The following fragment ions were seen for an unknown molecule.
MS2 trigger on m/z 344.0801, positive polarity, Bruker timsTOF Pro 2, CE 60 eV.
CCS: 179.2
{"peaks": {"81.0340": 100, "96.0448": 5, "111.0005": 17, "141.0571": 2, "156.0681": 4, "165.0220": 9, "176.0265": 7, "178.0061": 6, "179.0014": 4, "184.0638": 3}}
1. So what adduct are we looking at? [M+H]+
2. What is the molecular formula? C17H14ClN3O3
3. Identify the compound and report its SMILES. c1(C2CC(=O)N(Cc3ccco3)C2)nc(-c2cccc(Cl)c2)no1
